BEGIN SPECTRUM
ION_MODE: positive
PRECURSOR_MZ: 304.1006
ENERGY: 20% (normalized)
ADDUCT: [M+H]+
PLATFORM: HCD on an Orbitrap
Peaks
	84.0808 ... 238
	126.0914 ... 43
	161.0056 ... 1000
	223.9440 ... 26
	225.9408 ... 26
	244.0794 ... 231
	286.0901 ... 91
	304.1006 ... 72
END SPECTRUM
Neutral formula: C16H17NO3S
Annotation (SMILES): O=C(O)CC1CCCCN1C(=O)c1cccc2ccsc12
